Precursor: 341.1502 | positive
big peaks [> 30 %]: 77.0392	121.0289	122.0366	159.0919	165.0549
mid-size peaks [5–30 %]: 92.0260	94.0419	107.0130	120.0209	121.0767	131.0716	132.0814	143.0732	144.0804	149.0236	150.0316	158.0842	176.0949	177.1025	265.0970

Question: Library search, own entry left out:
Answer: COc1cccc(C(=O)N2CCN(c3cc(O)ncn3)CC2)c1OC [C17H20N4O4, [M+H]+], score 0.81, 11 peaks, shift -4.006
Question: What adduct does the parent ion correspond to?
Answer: [M+H]+
Question: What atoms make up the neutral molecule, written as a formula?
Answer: C19H20N2O4
Question: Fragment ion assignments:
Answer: 165.0549 C9H9O3+; 159.0919 C10H11N2+; 122.0366 C7H6O2+; 121.0289 C7H5O2+; 77.0392 C6H5+
Question: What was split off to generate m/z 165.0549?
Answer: C10H12N2O
Question: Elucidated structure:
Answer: COc1cccc(C(=O)Nc2ccc3c(c2)CCCC(=O)N3)c1OC
Question: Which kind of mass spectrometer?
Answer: Bruker timsTOF Pro 2
Question: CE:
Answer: 60 eV
Question: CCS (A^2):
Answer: 191.7
